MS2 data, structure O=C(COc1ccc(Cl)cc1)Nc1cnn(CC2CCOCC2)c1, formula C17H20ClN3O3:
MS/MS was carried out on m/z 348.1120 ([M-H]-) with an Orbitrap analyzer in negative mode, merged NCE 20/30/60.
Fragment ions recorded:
126.0108:51 126.9949:999 191.0247:150 290.1059:861 348.1107:372
